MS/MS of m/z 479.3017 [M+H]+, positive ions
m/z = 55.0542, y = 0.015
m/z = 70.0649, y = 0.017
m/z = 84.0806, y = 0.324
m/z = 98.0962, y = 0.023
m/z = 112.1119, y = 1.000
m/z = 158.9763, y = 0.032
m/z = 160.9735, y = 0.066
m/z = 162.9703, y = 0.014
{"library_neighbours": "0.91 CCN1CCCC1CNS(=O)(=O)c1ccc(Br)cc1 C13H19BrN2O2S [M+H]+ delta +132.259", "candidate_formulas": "C28H38N4O3 (+0.1 ppm), C24H43FO8 (+0.5 ppm), C25H42ClF3N2O (+1.4 ppm), C23H47ClN4S2 (+2.8 ppm), C28H41ClF2N2 (+3.7 ppm); 45 CHNOPSFCl formulas within 5 ppm", "formula": "C28H38N4O3", "groups": "methoxy; tertiary amine; benzene ring; pyridine; piperidine; pyrrolidine; furan", "smiles": "COc1cc2c(NC3CCN(C)CC3)cc(-c3ccc(C)o3)nc2cc1OCCCN1CCCC1", "instrument": "Orbitrap ID-X", "collision_energy": "60% (normalized)"}
